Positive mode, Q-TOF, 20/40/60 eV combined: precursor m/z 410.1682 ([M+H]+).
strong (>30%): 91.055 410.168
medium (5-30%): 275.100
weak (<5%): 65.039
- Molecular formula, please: C23H21F2N3O2
- Give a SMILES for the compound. O=C(NCc1ccccc1)c1cc(N2CCOC(c3ccc(F)c(F)c3)C2)ccn1
